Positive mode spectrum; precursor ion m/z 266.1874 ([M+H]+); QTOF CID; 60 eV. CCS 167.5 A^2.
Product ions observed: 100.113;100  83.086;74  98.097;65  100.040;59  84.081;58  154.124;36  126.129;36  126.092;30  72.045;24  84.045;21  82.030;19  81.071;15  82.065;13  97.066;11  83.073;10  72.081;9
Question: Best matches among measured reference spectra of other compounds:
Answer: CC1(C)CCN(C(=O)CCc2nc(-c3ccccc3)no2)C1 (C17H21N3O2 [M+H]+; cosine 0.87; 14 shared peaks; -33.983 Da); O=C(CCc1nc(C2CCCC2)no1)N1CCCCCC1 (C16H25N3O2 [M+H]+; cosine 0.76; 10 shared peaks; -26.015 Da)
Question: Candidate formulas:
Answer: C12H28NO3P (-2.1 ppm), C13H28ClNO2 (-2.8 ppm), C14H23N3O2 (+4.1 ppm), C9H24ClN7 (+7.4 ppm), C9H21F2N7 (-9.5 ppm); 9 CHNOPSFCl formulas within 10 ppm
Question: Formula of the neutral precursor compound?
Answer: C14H23N3O2
Question: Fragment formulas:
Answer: 154.124 C9H16NO+, 100.113 C6H14N+, 98.097 C6H12N+, 84.081 C5H10N+, 83.086 C6H11+
Question: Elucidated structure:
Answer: CC(C)c1noc(CCC(=O)N2CCC(C)(C)C2)n1
Question: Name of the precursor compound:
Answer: 1-(3,3-dimethylpyrrolidin-1-yl)-3-[3-(propan-2-yl)-1,2,4-oxadiazol-5-yl]propan-1-one
